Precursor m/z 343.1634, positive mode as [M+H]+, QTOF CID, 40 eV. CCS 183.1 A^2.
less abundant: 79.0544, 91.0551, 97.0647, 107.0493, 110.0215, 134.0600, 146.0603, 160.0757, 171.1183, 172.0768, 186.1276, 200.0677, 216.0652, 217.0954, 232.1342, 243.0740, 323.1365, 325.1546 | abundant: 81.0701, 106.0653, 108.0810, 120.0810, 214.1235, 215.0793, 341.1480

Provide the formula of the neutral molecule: C17H21F3N2O2
Report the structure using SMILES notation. O=C(Nc1cccc2c1CN(CC(F)(F)F)C2)C1CCC(O)CC1
